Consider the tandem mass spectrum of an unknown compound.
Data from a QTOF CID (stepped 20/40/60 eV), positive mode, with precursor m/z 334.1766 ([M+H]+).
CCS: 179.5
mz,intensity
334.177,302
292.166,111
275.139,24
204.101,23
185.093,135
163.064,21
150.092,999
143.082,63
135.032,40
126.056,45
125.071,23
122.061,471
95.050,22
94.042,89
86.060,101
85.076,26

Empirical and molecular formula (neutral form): C17H23N3O4. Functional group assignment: amide, lactam, benzene ring. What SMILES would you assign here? N(CCNC(C)=O)C(=O)C1CC(=O)N(c2ccc(OCC)cc2)C1.
